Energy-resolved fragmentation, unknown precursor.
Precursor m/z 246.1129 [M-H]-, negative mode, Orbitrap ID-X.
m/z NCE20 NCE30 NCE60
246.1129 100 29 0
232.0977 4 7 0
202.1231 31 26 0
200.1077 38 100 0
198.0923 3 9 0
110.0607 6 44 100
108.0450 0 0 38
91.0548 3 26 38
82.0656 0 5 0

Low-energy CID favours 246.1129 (C14H16NO3-), whereas high-energy CID favours 110.0607 (C6H8NO-).
Q: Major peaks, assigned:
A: 202.1231 C13H16NO-; 200.1077 C13H14NO-; 110.0607 C6H8NO-; 108.0450 C6H6NO-; 91.0548 C7H7-
Q: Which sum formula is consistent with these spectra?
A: C14H17NO3
Q: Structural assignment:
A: Cc1ccc(C(=O)N2CCCCC2C(=O)O)cc1
Q: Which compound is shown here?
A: 1-(4-METHYLBENZOYL)PIPERIDINE-2-CARBOXYLIC ACID
